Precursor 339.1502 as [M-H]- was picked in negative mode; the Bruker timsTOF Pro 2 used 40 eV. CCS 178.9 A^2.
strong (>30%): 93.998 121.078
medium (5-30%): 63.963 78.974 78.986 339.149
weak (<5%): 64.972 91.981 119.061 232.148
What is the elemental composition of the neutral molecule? C15H24N4O3S
Structure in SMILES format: CS(=O)(=O)NCC1CCN(C(=O)c2cnn3c2CCCC3)CC1
